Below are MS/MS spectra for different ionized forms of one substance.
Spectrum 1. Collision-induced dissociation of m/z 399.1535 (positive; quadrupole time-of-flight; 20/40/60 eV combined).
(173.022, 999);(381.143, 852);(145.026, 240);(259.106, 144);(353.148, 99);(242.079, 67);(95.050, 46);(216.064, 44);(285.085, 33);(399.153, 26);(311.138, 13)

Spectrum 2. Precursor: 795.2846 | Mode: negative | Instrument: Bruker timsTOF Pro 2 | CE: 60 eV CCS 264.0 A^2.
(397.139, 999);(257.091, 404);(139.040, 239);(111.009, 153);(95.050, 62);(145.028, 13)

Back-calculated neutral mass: 398.1462 from 399.1535 as [M+H]+, 398.1459 from 795.2846 as [2M-H]-.
Q: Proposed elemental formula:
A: C19H21F3N2O4
Q: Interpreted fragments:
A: from the [2M-H]- precursor, 397.139 C19H20F3N2O4-, 257.091 C12H12F3N2O-, 139.040 C7H7O3-, 111.009 C5H3O3-, 95.050 C6H7O-
Q: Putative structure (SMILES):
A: O=C(CC1(C(=O)O)CCC1)N1CCN(C(=O)c2ccc(C(F)(F)F)cc2)CC1
